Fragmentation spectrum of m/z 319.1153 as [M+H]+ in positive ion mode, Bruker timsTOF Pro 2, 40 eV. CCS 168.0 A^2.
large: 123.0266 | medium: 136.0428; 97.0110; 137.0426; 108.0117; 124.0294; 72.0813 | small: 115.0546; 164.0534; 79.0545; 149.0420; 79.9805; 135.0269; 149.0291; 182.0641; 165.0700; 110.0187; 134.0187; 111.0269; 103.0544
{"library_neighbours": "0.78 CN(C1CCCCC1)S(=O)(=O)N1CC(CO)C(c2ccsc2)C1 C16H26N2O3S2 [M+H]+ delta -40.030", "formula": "C13H22N2O3S2", "precursor_ion": "C13H23N2O3S2+", "fragments": "136.0428 C4H10NO2S+; 123.0266 C7H7S+; 97.0110 C5H5S+", "rdbe": "4", "groups": "alcohol; sulfonamide; pyrrolidine; thiophene", "smiles": "CCN(CC)S(=O)(=O)N1CC(CO)C(c2ccsc2)C1"}
